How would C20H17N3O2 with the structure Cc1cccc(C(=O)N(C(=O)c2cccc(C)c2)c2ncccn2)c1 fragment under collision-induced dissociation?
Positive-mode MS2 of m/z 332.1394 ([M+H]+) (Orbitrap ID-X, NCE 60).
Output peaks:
strong (>30%): 97.0393 119.0490 [C8H7O+]
medium (5-30%): 91.0539 [C7H7+] 109.0645 196.0871 [C12H10N3+] 119.0598
weak (<5%): 79.0287 [C4H3N2+] 65.0383
